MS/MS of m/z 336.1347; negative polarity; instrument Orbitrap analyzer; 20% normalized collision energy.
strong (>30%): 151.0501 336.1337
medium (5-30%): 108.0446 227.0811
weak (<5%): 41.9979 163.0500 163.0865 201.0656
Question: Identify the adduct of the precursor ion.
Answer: [M-H]-
Question: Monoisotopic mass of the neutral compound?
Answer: 337.1426
Question: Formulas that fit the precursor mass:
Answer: C7H19F4N9S (-0.1 ppm), C19H19N3O3 (-2.0 ppm), C11H21ClFN7O2 (-2.8 ppm), C13H25Cl2N5O (-4.9 ppm); 25 CHNOPSFCl formulas within 5 ppm
Question: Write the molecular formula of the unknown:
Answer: C19H19N3O3
Question: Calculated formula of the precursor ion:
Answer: C19H18N3O3-
Question: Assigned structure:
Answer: Cc1ccc(-c2nc(CCNC(=O)c3ccc(=O)n(C)c3)co2)cc1
